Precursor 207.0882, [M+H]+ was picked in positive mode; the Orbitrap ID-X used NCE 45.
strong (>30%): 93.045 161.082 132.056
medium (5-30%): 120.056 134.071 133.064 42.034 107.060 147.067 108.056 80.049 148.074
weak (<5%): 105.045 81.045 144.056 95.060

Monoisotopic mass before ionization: 206.0804
Candidate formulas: C9H10N4O2 (+2.7 ppm), C6H11FN4O3 (-2.9 ppm), C9H18OS2 (+4.9 ppm)
Based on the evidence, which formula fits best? C9H10N4O2
Identify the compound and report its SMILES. Cn1cc(-c2ccn(CC(=O)O)n2)cn1
